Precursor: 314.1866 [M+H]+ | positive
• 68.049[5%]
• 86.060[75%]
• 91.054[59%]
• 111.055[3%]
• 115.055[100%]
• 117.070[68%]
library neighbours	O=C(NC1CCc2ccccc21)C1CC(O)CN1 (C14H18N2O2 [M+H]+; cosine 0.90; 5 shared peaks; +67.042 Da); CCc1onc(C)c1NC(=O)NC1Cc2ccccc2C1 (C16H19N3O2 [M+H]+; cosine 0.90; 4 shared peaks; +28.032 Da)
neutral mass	313.1790
formula	C18H23N3O2
precursor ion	C18H24N3O2+
fragments	117.070 C9H9+; 115.055 C9H7+; 91.054 C7H7+; 86.060 C4H8NO+; 68.049 C4H6N+
smiles	CC(C)N1CCOC(c2noc(C3(c4ccccc4)CC3)n2)C1
instrument	Bruker timsTOF Pro 2
collision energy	60 eV
ccs	185.2
